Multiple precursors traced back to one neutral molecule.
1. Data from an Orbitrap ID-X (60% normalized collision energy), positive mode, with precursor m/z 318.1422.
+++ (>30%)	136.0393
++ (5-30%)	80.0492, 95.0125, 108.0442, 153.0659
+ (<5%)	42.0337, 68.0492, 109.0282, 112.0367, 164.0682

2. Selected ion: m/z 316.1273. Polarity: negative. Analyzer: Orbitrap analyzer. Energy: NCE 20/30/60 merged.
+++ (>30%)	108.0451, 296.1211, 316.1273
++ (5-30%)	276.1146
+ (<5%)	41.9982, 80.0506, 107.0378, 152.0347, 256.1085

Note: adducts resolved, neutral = 317.1349 from 318.1422 as [M+H]+, 317.1346 from 316.1273 as [M-H]-.
Elemental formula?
C14H18F3N3O2
Which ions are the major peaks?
from the [M-H]- precursor, 296.1211 C14H16F2N3O2-; 276.1146 C14H15FN3O2-; 108.0451 C6H6NO-; 107.0378 C6H5NO-; 41.9982 CNO-
What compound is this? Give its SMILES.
Cn1cc(C(=O)NC2CCN(CC(F)(F)F)CC2)ccc1=O
